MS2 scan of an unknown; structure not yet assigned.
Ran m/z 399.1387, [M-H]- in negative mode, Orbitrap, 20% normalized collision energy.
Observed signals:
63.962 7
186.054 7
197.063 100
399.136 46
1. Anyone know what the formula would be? C21H24N2O4S
2. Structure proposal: Cc1cc(C)c(C)c(S(=O)(=O)NC(Cc2c[nH]c3ccccc23)C(=O)O)c1C
